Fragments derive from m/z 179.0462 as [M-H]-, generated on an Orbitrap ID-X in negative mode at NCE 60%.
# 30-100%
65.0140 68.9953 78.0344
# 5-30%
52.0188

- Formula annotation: C8H8N2O3
- What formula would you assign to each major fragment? 78.0344 C5H4N-
- Can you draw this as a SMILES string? CNC(=O)c1cccc(C(=O)O)n1
